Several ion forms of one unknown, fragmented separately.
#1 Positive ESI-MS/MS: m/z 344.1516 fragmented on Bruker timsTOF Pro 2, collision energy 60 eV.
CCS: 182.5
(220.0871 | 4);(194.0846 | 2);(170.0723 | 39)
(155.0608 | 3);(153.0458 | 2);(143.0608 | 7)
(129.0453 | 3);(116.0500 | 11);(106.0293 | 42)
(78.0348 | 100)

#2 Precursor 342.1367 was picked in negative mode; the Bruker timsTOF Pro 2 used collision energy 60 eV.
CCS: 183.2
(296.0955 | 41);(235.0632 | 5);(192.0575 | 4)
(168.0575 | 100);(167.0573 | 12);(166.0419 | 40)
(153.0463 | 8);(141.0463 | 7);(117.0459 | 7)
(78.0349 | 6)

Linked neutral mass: 343.1443 from 344.1516 as [M+H]+; 343.1440 from 342.1367 as [M-H]-
1. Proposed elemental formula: C20H17N5O
2. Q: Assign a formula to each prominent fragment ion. from the [M-H]- precursor, 296.0955 C18H10N5-; 168.0575 C10H6N3-; 166.0419 C10H4N3-; 153.0463 C10H5N2-; 117.0459 C7H5N2-
3. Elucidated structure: N#Cc1cnc2ccccc2c1NC1CCN(C(=O)c2cccnc2)C1
